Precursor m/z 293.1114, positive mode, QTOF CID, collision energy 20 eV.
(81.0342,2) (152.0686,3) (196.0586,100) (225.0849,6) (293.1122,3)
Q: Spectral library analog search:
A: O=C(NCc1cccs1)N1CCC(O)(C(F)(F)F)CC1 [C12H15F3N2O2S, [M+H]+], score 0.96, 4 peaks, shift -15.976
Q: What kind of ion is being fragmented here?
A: [M+H]+
Q: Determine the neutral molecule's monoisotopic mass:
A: 292.1035
Q: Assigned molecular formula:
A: C12H15F3N2O3
Q: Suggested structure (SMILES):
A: O=C(NCc1ccco1)N1CCC(O)(C(F)(F)F)CC1
